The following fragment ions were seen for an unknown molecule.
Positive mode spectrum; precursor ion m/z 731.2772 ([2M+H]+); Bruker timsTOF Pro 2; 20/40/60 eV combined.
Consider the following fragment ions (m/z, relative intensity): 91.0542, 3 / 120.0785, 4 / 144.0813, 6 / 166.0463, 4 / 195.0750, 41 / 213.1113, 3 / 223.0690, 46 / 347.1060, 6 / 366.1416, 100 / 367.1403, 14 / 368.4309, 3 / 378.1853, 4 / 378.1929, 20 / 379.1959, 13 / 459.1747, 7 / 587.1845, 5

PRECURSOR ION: C36H37F6N6O4+
FORMULA: C18H18F3N3O2
SMILES: O=C(CNC(=O)C1CNCC1C(F)(F)F)Nc1cccc2ccccc12
